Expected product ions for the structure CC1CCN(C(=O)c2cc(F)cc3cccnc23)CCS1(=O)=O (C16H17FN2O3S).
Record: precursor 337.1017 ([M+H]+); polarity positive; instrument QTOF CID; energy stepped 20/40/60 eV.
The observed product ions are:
DOMINANT (above 30% of base peak): 174.0360 [C10H5FNO+], 337.1022 [C16H18FN2O3S+], 146.0410 [C9H5FN+]
INTERMEDIATE (5-30%): 126.0345
MINOR (below 5%): 154.0407, 119.0297
